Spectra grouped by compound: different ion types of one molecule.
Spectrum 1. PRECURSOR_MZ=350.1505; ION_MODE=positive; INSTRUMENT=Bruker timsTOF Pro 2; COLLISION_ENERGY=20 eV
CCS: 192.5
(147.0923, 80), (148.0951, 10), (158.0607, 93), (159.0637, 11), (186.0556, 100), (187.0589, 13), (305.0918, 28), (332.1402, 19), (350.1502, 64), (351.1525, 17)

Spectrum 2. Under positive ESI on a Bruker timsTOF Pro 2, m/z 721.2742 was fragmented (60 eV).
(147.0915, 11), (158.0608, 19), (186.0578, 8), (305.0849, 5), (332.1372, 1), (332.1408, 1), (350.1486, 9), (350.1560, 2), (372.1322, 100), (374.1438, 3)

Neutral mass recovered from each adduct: 349.1432 from 350.1505 as [M+H]+; 349.1425 from 721.2742 as [2M+Na]+.
Formula	C20H19N3O3
Fragments	from the [2M+Na]+ precursor, 372.1322 C20H19N3NaO3+; 158.0608 C10H8NO+; 147.0915 C9H11N2+
Smiles	CCNC(=O)c1cccc(NC(=O)c2ccc3cc(OC)ccc3n2)c1
Name	N-[3-(ethylcarbamoyl)phenyl]-6-methoxyquinoline-2-carboxamide
